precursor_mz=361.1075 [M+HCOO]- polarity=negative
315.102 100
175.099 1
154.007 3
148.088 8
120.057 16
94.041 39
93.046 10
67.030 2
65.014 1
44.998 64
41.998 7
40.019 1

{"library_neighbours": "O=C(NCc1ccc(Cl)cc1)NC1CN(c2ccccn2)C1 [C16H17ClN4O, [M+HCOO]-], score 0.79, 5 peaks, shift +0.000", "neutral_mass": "316.1091", "formula": "C16H17ClN4O", "groups": "amide; benzene ring; piperidine; pyrimidine; aryl chloride", "smiles": "O=C(c1ccccc1Cl)N1CCC(Nc2ccncn2)CC1", "instrument": "Orbitrap ID-X, MSn scans merged into one pseudo-MS2", "collision_energy": "NCE 15/20/40/60 merged"}
